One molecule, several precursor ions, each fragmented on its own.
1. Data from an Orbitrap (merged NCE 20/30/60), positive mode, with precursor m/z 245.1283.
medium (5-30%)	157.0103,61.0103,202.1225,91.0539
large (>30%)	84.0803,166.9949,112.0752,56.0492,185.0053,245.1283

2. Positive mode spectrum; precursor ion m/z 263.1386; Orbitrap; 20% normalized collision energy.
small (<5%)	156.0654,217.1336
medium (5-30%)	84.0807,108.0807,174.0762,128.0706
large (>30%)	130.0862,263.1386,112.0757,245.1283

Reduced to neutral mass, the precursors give 262.1316 from 245.1283 as [M+H-H2O]+; 262.1313 from 263.1386 as [M+H]+.
Write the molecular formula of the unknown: C14H18N2O3. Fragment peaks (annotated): from the [M+H-H2O]+ precursor, 202.1225 C13H16NO+, 112.0752 C6H10NO+, 91.0539 C7H7+, 84.0803 C5H10N+, 56.0492 C3H6N+. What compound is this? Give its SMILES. Cc1cccc(NC(=O)N2CCCC(C(=O)O)C2)c1.
